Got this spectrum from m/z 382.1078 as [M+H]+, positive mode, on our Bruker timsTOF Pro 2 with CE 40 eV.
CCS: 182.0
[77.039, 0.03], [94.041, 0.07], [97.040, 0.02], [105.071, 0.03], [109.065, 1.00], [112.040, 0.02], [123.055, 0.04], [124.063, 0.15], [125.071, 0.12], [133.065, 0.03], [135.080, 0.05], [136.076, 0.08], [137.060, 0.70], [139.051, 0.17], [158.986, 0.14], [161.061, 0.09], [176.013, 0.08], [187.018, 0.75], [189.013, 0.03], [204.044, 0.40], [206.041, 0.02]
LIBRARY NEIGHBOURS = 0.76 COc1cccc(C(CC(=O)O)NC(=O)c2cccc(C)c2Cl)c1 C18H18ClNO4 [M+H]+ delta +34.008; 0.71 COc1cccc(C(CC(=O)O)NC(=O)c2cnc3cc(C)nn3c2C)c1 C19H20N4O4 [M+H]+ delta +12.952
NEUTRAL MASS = 381.0995
CANDIDATE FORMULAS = C16H19N3O6S (+2.8 ppm), C19H24ClNOS2 (+4.6 ppm), C17H20FN3O2S2 (+6.4 ppm), C15H22F2NO4PS (+7.9 ppm), C13H21Cl2N5O4 (+9.1 ppm); 142 CHNOPSFCl formulas within 10 ppm
FORMULA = C16H19N3O6S
SMILES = COc1cccc(C(CC(=O)O)NS(=O)(=O)c2cnn3c2OCCC3)c1
